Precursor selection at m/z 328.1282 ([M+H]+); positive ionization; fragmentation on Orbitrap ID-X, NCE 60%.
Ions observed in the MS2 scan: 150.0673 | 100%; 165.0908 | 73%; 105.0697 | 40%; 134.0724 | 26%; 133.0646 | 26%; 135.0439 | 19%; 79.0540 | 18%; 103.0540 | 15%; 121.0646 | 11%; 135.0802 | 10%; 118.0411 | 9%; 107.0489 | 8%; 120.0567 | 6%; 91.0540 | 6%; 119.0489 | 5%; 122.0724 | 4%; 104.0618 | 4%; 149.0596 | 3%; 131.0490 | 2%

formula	C17H17N3O4
smiles	COc1ccc(CCn2c(=O)[nH]c3cccnc3c2=O)cc1OC
